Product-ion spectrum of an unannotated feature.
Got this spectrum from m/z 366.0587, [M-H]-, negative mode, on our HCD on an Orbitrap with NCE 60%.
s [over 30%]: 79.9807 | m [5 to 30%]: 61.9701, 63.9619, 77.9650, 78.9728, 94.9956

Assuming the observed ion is [M-H]-, M is 366.0587 + 1.0073 = 367.0660 Da.
Even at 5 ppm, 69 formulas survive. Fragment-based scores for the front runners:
C15H17N3O4S2 -0.2 ppm, 100%
C9H16F3N3O7S -0.4 ppm, 100%
C13H11F2N7O2S -0.9 ppm, 100%
C15H14F5NO2S -1.5 ppm, 100%
C23H13NO2S -2.0 ppm, 100%
In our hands C15H17N3O4S2 and C23H13NO2S covered the product ions equally; we went with C15H17N3O4S2 (-0.2 ppm, RDBE 9).
Explained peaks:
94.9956 C5H3S-, loss of C10H13N3O4S
79.9807 H2NO2S-, loss of C15H14N2O2S
78.9728 HNO2S-, loss of C15H15N2O2S
77.9650 NO2S-, loss of C15H16N2O2S
63.9619 O2S-, loss of C15H16N3O2S
61.9701 NOS-, loss of C15H16N2O3S
Suggested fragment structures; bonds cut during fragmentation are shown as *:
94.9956 *Cc1ccc(*)s1
79.9807 *S(N)(=O)=O
78.9728 *S(N)(=O)=O
77.9650 *S(N)(=O)=O
So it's CCNC(=O)c1ccc(NC(=O)Cc2ccc(S(N)(=O)=O)s2)cc1, which fits C15H17N3O4S2.
